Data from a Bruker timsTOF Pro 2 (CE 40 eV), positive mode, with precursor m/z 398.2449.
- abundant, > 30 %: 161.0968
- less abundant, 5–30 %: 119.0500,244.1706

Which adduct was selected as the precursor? [M+H]+. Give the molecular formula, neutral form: C23H31N3O3. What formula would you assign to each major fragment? 244.1706 C16H22NO+; 161.0968 C11H13O+; 119.0500 C8H7O+. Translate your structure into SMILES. CC1(C)Cc2cccc(CN3CCCCC3c3nnc(C4CCOCC4)o3)c2O1.
